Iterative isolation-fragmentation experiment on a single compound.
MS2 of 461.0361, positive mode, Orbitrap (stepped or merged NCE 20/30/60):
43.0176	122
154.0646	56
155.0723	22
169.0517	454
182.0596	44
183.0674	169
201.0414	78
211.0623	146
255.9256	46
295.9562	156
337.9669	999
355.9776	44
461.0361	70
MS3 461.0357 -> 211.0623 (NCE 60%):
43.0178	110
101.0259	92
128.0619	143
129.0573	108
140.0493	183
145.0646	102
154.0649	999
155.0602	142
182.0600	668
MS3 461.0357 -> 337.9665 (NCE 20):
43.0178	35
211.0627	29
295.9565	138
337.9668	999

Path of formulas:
C20H18IN2O3+ -(C7H9INO)-> C13H9NO2+
C20H18IN2O3+ -(C7H9NO)-> C13H9INO2+
adduct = [M+H]+
formula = C20H17IN2O3
smiles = COc1ccc(N2C(=O)c3cc(I)ccc3NC2c2ccc(C)o2)cc1
